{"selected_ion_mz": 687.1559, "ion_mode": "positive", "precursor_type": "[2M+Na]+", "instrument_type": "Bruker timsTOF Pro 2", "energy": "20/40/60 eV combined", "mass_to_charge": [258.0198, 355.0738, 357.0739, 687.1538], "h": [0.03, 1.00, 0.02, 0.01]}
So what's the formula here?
C16H16N2O4S
Report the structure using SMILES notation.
COc1ccccc1-c1nc(C(=O)N2CCC(C(=O)O)C2)cs1
